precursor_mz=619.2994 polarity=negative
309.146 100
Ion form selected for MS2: [2M-H]-. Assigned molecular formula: C15H22N2O5. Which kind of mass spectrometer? Bruker timsTOF Pro 2. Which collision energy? 20 eV. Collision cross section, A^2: 240.0.
